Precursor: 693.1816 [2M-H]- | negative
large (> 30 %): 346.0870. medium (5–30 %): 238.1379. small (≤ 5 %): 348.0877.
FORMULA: C16H17N3O4S
INSTRUMENT: Bruker timsTOF Pro 2
COLLISION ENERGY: 20/40/60 eV combined
CCS: 252.2
